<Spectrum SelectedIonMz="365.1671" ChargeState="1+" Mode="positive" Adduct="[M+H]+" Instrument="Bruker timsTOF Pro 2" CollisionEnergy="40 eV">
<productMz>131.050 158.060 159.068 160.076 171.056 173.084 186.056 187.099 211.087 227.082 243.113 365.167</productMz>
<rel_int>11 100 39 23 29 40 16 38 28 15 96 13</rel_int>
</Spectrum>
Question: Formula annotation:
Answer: C22H21FN2O2
Question: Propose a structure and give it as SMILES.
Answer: O=C(c1cc2ccccc2c(=O)n1C)N(C1CC1)C(C)c1ccccc1F
